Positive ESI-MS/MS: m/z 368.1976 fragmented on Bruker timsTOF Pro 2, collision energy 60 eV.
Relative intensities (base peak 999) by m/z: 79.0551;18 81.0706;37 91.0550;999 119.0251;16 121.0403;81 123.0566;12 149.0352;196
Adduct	[M+H]+
Neutral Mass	367.1896
Precursor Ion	C21H26N3O3+
Fragments	149.0352 C7H5N2O2+; 121.0403 C6H5N2O+; 91.0550 C7H7+; 81.0706 C6H9+
Diagnostic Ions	91.0550 = benzyl/tropylium
Formula	C21H25N3O3
Rdbe	11
Groups	urea, benzene ring, pyridine, morpholine
Smiles	O=C(Nc1ccnc(OCc2ccccc2)c1)N1CCOC2(CCCC2)C1
